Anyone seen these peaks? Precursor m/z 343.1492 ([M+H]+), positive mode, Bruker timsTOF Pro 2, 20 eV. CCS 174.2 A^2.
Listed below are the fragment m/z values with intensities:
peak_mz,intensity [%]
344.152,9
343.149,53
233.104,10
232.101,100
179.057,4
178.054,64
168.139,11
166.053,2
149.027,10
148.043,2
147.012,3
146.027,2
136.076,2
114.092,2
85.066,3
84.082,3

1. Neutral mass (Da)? 342.1413
2. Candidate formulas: C16H21ClF2N4 (-1.0 ppm), C16H23FN2O3S (+1.7 ppm), C12H22N8S2 (+3.0 ppm), C14H25F2O5P (+3.4 ppm), C12H25ClFN4O2P (+9.2 ppm); 63 CHNOPSFCl formulas within 10 ppm
3. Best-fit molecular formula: C16H23FN2O3S
4. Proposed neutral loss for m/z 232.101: C6H6FN
5. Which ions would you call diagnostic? 84.082 = tetrahydropyridinium (piperidine type)
6. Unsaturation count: 6
7. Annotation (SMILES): C1CCOC1CS(=O)(=O)N1CCC(Nc2ccccc2F)CC1
